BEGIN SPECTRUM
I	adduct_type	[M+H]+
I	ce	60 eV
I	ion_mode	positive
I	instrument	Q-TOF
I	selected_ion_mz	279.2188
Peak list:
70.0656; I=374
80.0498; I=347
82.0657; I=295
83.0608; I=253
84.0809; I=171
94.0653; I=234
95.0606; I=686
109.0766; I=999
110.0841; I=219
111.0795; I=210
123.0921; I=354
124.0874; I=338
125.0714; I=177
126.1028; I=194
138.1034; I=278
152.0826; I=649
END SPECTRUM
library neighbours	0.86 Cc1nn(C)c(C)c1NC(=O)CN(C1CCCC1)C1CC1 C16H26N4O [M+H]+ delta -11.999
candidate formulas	C12H27FN4O2 (-1.0 ppm), C15H26N4O (+3.1 ppm), C12H30N4OS (-9.0 ppm); 7 CHNOPSFCl formulas within 10 ppm
formula	C15H26N4O
precursor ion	C15H27N4O+
groups	amide, tertiary amine, pyrazole
smiles	Cc1nn(C)c(C)c1NC(=O)CN(CC(C)C)C1CC1
